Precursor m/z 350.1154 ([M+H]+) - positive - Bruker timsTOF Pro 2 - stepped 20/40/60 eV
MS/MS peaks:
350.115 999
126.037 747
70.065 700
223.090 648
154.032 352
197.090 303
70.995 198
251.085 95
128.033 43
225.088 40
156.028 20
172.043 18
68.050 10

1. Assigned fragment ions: 223.090 C11H15N2OS+; 197.090 C7H12F3N2O+; 154.032 C7H8NOS+; 126.037 C6H8NS+; 70.065 C4H8N+
2. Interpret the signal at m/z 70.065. C4H8N+
3. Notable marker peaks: 70.065 = pyrrolinium (proline/pyrrolidine immonium)
4. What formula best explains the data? C14H18F3N3O2S
5. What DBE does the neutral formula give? 6
6. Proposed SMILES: CCc1nc(CC(=O)N2CCCC2C(=O)NCC(F)(F)F)cs1
